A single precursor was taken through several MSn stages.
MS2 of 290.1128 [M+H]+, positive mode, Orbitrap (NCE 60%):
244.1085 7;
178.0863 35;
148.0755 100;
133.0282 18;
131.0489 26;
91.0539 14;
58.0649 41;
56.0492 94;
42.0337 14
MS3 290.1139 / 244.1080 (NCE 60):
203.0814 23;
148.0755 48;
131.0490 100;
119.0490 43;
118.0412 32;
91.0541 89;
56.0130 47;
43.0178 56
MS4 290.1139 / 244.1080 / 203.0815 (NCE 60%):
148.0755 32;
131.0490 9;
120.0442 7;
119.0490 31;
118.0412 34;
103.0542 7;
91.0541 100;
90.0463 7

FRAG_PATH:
C14H16N3O4+, minus CH2O2 gives C13H14N3O2+, minus C2H3N gives C11H11N2O2+
Based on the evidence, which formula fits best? C14H15N3O4. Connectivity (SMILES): Cc1nc(CN2CCOc3ccccc3C2C(=O)O)no1.
